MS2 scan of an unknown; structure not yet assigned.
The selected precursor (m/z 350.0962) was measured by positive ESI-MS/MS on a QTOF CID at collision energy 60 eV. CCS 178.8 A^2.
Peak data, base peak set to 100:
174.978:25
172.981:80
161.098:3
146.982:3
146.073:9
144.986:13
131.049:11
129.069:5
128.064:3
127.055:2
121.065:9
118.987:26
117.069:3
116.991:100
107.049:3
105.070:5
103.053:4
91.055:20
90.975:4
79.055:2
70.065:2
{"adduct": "[M+H]+", "formula": "C18H17ClFNO3", "smiles": "COc1ccccc1C1CCN(C(=O)c2cc(F)cc(Cl)c2O)C1"}
